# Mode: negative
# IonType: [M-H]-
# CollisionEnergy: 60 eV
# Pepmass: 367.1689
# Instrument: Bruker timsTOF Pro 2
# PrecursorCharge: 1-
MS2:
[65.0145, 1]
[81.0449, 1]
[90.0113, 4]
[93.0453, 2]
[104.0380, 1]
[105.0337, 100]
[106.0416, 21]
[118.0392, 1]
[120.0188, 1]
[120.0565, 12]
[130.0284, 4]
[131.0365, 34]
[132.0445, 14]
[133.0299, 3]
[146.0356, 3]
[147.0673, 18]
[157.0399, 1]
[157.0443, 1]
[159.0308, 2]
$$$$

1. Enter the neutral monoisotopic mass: 368.1761
2. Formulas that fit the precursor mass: C13H29ClN6O2S (+0.1 ppm), C19H21FN6O (+0.2 ppm), C13H26ClF5N4 (-1.2 ppm), C13H26ClFN6O3 (+6.2 ppm), C18H28ClF3O2 (+8.6 ppm); 66 CHNOPSFCl formulas within 10 ppm
3. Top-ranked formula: C19H21FN6O
4. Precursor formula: C19H20FN6O-
5. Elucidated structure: c1c(-c2n[nH]cc2C(=O)NC2CCCN(c3cccc(F)c3)C2)cnn1C
